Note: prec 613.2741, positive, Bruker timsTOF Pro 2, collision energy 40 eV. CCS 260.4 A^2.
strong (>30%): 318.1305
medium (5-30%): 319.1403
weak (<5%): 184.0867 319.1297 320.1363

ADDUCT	[2M+Na]+
FORMULA	C16H17N5O
SMILES	Cc1cc(C)nc2c(C(=O)Nc3ccc(C)cn3)c(C)nn12
NAME	2,5,7-trimethyl-N-(5-methylpyridin-2-yl)pyrazolo[1,5-a]pyrimidine-3-carboxamide
